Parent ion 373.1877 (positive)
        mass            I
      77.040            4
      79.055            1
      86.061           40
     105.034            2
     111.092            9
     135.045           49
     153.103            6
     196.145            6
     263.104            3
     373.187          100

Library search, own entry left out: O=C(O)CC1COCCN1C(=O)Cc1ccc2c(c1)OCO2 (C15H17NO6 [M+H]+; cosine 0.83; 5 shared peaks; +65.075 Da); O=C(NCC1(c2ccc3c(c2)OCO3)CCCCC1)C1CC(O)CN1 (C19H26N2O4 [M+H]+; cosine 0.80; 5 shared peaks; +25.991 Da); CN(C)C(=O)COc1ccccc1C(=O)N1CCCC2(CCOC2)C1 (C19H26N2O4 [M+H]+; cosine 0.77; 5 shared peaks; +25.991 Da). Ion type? [M+H]+. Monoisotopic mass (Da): 372.1798. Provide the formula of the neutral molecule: C19H24N4O4. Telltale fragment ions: 135.045 = methylenedioxybenzyl or methoxybenzoyl; 77.040 = phenyl. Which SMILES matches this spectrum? Cc1nn(C)c(C)c1C1COCCN1C(=O)NCc1ccc2c(c1)OCO2. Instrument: Bruker timsTOF Pro 2. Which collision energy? stepped 20/40/60 eV. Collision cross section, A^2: 179.7.
